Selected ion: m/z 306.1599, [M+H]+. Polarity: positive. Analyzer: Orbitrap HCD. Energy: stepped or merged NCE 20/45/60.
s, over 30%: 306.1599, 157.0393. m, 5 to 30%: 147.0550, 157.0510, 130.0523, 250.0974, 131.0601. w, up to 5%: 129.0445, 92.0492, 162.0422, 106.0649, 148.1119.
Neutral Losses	C4H8 (butene) to 250.0974
Formula	C19H19N3O
Smiles	CCCCc1ccc(NC(=O)c2ccc3nccnc3c2)cc1
Name	N-(4-butylphenyl)quinoxaline-6-carboxamide
